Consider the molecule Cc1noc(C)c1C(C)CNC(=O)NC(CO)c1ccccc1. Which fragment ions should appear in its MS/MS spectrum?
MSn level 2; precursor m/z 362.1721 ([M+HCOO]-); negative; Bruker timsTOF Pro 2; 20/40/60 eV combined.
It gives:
m/z:77.0390 rel:51 label:C6H5-
m/z:118.0666 rel:491 label:C8H8N-
m/z:149.0719 rel:102 label:C8H9N2O-
m/z:153.1030 rel:26 label:C8H13N2O-
m/z:179.0821 rel:134 label:C9H11N2O2-
m/z:195.1135 rel:226 label:C10H15N2O2-
m/z:286.1557 rel:999 label:C16H20N3O2-
m/z:298.1557 rel:959 label:C17H20N3O2-
m/z:316.1669 rel:189 label:C17H22N3O3-
m/z:362.1722 rel:57
Collision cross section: 188.2
